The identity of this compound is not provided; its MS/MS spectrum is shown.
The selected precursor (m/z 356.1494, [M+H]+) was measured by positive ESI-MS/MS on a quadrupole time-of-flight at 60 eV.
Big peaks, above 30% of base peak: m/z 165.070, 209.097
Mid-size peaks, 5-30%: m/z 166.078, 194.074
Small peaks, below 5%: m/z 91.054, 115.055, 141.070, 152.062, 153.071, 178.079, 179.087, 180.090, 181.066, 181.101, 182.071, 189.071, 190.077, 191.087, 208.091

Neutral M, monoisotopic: 355.1420. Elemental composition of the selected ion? C20H22NO5+. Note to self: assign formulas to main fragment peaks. 209.097 C15H13O+, 166.078 C13H10+, 165.070 C13H9+. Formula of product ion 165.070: C13H9+. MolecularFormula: C20H21NO5. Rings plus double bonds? 11. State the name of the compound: 2-({[4-(2,3-dihydro-1-benzofuran-5-yl)phenyl]methyl}carbamoyl)-2-methoxy-2-methylacetic acid. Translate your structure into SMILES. COC(C)(C(=O)O)C(=O)NCc1ccc(-c2ccc3c(c2)CCO3)cc1.
